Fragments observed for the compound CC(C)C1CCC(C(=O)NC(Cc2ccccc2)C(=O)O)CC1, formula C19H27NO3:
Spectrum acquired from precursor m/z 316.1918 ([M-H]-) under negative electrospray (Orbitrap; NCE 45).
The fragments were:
ions = {316.1908: (31, "C19H26NO3-"), 270.1859: (31, "C18H24NO-"), 180.1393: (31, "C11H18NO-"), 168.1393: (772, "C10H18NO-"), 166.1237: (34, "C10H16NO-"), 164.0716: (509, "C9H10NO2-"), 147.0452: (613, "C9H7O2-"), 103.0553: (31, "C8H7-"), 91.0552: (1000, "C7H7-"), 72.0089: (68, "C2H2NO2-"), 41.9983: (198, "CNO-")}
